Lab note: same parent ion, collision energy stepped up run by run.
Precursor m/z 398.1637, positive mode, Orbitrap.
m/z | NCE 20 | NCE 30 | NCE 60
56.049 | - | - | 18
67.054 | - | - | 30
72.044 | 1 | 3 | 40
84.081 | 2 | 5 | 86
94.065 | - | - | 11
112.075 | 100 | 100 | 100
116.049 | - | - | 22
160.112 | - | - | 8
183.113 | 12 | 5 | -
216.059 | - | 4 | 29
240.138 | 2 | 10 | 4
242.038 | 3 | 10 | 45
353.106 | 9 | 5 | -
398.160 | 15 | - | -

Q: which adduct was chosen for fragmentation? [M+H]+. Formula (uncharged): C20H23N5O2S. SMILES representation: CN(C)C(=O)N1CCC(C(=O)Nc2ncc(Cc3ccc(C#N)cc3)s2)CC1.
